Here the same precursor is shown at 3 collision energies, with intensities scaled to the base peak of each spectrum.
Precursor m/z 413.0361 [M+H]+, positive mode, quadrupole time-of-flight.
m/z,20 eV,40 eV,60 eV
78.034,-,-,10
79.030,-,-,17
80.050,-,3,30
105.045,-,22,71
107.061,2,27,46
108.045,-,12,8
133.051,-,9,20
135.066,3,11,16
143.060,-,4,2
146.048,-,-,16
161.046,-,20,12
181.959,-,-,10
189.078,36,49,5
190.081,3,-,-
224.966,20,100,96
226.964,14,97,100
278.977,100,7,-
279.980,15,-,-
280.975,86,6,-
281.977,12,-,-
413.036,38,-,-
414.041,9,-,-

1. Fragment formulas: 278.977 C11H8BrN2O2+; 224.966 C8H6BrN2O+; 189.078 C9H9N4O+; 161.046 C7H5N4O+; 135.066 C6H7N4+; 133.051 C6H5N4+
2. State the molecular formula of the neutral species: C17H13BrN6O2
3. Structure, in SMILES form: O=C(CCn1cnc2ccc(Br)cc2c1=O)Nc1ccc2[nH]nnc2c1
4. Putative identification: N-(1H-1,2,3-benzotriazol-5-yl)-3-(6-bromo-4-oxo-3,4-dihydroquinazolin-3-yl)propanamide
